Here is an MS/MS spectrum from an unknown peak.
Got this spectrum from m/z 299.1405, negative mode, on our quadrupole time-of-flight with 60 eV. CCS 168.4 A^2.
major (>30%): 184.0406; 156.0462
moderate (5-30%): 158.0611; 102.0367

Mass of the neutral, [M-H]- basis: 299.1405 + 1.0073 = 300.1478 Da
The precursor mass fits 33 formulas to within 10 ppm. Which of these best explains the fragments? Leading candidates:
C10H20N8OS -1.0 ppm, 59%
C17H20N2O3 +1.3 ppm, 100%
C9H24N4O5S +3.5 ppm, 97%
C11H21N6O2P +4.7 ppm, 59%
Final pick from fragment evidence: C17H20N2O3, at +1.3 ppm, RDBE 9.
What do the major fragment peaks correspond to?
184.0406 C11H6NO2-, loss of C6H13NO
158.0611 C10H8NO-, loss of C7H11NO2
156.0462 C10H6NO-, loss of C7H13NO2
Bond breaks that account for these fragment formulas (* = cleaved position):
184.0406 *C(=O)Cc1cc2ccccc2[nH]c1=O
158.0611 *Cc1cc2ccccc2[nH]c1=O
156.0462 *Cc1cc2ccccc2[nH]c1=O
Taken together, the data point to CN(CC1CC(O)C1)C(=O)Cc1cc2ccccc2[nH]c1=O (C17H20N2O3).
Isomers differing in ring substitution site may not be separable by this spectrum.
